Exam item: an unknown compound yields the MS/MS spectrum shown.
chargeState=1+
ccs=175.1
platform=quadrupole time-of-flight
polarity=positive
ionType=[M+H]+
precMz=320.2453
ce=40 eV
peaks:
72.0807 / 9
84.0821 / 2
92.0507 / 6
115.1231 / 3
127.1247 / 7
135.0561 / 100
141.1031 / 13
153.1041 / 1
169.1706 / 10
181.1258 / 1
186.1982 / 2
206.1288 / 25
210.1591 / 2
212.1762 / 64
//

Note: [M+H]+ assumed; M = 320.2453 - 1.0073 = 319.2380 Da.
Accurate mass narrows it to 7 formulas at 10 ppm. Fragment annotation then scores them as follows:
C14H30FN5O2 -1.0 ppm, 44%
C17H29N5O +2.5 ppm, 95%
C15H34N3O2P -2.6 ppm, 41%
C16H33NO5 +6.7 ppm, 30%
C14H33N5OS -8.0 ppm, 42%
Most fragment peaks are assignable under C17H29N5O, so it is kept (+2.5 ppm, RDBE 6).
With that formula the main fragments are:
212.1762 C11H22N3O+, loss of C6H8N2
206.1288 C11H16N3O+, loss of C6H14N2
169.1706 C10H21N2+, loss of C7H9N3O
141.1031 C7H13N2O+, loss of C10H17N3
135.0561 C7H7N2O+, loss of C10H23N3
127.1247 C7H15N2+, loss of C10H15N3O
72.0807 C4H10N+, loss of C13H20N4O
Possible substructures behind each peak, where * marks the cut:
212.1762 *C(=O)NCC(C)CN1CCN(CC)CC1
206.1288 *CC(C)CNC(=O)NCc1cccnc1
169.1706 *CC(C)CN1CCN(CC)CC1
135.0561 *C(=O)NCc1cccnc1
Which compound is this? 3-{2-[(4-ethylpiperazin-1-yl)methyl]propyl}-1-[(pyridin-3-yl)methyl]urea, C17H29N5O, SMILES CCN1CCN(CC(C)CNC(=O)NCc2cccnc2)CC1.
